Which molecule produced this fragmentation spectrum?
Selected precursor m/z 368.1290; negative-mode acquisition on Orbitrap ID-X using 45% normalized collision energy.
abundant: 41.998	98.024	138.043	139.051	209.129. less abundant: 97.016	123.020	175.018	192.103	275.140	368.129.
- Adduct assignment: [M-H]-
- Which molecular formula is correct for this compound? C16H23N3O5S
- Detected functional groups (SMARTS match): amide, lactam, sulfonamide
- Predicted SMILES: Cc1noc(C)c1S(=O)(=O)NC(=O)C1CC(=O)N(C2CCCCC2)C1
